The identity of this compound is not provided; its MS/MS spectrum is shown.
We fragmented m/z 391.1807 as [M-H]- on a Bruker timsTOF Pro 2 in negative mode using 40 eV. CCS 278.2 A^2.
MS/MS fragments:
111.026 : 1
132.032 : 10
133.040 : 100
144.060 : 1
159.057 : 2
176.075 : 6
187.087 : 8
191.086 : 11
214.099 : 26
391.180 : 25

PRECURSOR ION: C19H27N4O3S-
FORMULA: C19H28N4O3S
GROUPS: sulfonamide; benzene ring; piperidine; imidazole
NAME: 1-{1-[(3,5-dimethylpiperidin-1-yl)sulfonyl]piperidin-4-yl}-2,3-dihydro-1H-1,3-benzodiazol-2-one
SMILES: CC1CC(C)CN(S(=O)(=O)N2CCC(n3c(=O)[nH]c4ccccc43)CC2)C1
